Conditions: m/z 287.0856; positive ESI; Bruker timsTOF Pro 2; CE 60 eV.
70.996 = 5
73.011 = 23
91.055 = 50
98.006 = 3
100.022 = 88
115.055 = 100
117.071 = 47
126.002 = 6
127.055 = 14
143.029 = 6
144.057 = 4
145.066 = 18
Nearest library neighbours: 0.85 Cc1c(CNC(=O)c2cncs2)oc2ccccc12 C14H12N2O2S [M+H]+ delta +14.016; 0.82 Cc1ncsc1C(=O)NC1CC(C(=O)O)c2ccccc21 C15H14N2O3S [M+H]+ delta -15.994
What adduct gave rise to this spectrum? [M+H]+
What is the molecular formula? C15H14N2O2S
MS2 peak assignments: 145.066 C10H9O+, 143.029 C5H7N2OS+, 127.055 C10H7+, 126.002 C5H4NOS+, 117.071 C9H9+, 115.055 C9H7+, 100.022 C4H6NS+, 91.055 C7H7+
Structure, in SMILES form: O=C(NC(C)c1cc2ccccc2o1)c1scnc1C
Identity: N-[(1S)-1-(1-benzofuran-2-yl)ethyl]-4-methyl-1,3-thiazole-5-carboxamide
